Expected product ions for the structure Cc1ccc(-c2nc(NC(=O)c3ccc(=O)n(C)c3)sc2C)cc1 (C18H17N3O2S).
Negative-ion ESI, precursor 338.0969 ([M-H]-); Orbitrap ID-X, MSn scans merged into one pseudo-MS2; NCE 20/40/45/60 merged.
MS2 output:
**over 30%** 176.0456, 338.0960 [C18H16N3O2S-]
**5 to 30%** 41.9981 [CNO-], 133.0402 [C7H5N2O-], 280.1081
**up to 5%** 108.0451 [C6H6NO-], 132.0325 [C7H4N2O-], 288.0768
